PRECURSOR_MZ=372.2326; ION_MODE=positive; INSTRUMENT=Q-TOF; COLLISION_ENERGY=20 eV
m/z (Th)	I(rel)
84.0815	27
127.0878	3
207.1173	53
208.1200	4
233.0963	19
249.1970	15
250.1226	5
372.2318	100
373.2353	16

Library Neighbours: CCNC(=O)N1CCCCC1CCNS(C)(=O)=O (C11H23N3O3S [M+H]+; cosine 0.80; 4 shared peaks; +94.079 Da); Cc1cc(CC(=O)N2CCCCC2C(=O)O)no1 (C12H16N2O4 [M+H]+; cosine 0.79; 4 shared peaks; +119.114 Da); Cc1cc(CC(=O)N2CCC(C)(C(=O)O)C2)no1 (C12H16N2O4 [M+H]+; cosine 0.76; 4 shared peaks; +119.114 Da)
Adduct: [M+H]+
Formula: C18H33N3O3S
Diagnostic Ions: 84.0815 = tetrahydropyridinium (piperidine type)
Rdbe: 4
Smiles: CCS(=O)(=O)N(C)C1CCN(C(=O)NCC2(C3CCC3)CCC2)CC1
